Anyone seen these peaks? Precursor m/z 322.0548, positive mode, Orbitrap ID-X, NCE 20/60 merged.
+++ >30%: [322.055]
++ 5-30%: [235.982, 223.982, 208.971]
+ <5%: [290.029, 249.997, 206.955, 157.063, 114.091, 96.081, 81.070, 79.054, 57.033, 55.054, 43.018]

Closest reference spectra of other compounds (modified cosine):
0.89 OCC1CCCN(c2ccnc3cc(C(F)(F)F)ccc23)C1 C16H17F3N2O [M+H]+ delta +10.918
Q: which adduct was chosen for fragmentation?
[M+H]+
Elemental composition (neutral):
C14H16BrN3O
Annotate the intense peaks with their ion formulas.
235.982 C9H7BrN3+; 223.982 C8H7BrN3+; 208.971 C8H6BrN2+; 96.081 C6H10N+; 81.070 C6H9+
Tentative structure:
OCC1CCCN(c2ncnc3ccc(Br)cc23)C1
